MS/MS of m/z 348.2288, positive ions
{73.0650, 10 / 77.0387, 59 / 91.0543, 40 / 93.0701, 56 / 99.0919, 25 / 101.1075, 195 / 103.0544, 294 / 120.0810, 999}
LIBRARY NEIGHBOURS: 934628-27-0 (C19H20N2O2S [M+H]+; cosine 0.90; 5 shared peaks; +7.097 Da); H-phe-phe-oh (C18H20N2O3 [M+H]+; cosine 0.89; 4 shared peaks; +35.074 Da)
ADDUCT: [M+H]+
FORMULA: C19H29N3O3
FRAGMENTS: 120.0810 C8H10N+; 103.0544 C8H7+; 101.1075 C5H13N2+
DIAGNOSTIC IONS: 120.0810 = phenylalanine immonium, 91.0543 = benzyl/tropylium, 77.0387 = phenyl
SMILES: CC(C)C(O)C(=O)NC(Cc1ccccc1)C(=O)N1CCN(C)CC1
INSTRUMENT: Bruker timsTOF Pro 2
COLLISION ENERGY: 60 eV
CCS: 185.1
